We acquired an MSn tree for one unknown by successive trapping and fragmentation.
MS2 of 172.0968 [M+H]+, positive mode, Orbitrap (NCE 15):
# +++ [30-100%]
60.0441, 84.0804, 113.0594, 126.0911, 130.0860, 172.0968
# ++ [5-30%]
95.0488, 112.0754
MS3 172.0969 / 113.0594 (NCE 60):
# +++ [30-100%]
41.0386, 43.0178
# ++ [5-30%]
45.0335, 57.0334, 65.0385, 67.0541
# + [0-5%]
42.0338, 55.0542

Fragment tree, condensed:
C8H14NO3+, minus C2H5NO gives C6H9O2+
FORMULA: C8H13NO3
CLASS: Organic acids and derivatives / Carboxylic acids and derivatives
SMILES: CC(=O)NC(C)(C(=O)O)C1CC1
